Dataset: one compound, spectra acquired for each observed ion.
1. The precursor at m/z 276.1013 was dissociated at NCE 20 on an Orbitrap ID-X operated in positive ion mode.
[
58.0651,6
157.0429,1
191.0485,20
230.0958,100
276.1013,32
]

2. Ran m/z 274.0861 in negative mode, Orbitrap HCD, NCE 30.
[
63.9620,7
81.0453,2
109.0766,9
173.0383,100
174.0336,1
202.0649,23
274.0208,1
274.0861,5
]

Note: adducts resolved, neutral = 275.0940 from 276.1013 as [M+H]+, 275.0934 from 274.0861 as [M-H]-.
What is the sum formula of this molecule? C10H17N3O4S
Main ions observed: from the [M+H]+ precursor, 230.0958 C9H16N3O2S+, 58.0651 C3H8N+
Proper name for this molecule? (2S)-2-(N-methyl-1-ethyl-2-methyl-1H-imidazole-4-sulfonamido)propanoic acid
Give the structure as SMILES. Cc1nc(S(=O)(=O)N(C)C(C)C(=O)O)cn1CC
